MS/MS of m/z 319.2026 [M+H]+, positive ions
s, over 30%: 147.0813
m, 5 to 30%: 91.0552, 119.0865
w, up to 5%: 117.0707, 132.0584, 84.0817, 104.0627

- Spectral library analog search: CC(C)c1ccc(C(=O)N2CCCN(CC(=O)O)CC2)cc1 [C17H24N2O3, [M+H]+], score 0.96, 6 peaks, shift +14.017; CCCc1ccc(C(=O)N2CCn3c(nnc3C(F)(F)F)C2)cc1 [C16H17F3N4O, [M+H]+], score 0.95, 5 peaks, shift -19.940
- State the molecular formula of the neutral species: C18H26N2O3
- functional_groups: amide, carbamate, benzene ring, piperidine
- Inferred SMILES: CCOC(=O)N1CCC(NC(=O)c2ccc(C(C)C)cc2)CC1
- Instrument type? Bruker timsTOF Pro 2
- Energy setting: 40 eV
- Collision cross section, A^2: 181.9
